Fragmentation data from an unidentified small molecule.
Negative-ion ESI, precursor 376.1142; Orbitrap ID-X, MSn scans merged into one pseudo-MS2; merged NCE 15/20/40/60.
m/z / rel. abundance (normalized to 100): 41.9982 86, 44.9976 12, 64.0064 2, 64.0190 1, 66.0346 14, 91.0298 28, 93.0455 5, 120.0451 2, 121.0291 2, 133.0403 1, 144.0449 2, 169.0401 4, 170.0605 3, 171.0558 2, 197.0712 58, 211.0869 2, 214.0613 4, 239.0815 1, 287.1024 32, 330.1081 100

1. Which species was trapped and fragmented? [M+HCOO]-
2. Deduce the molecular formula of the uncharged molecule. C16H17N3O5
3. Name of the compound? N4-Benzoyl-2'-deoxycytidine
4. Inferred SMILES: C1C(O)C(CO)OC1n1ccc(NC(=O)c2ccccc2)nc1=O
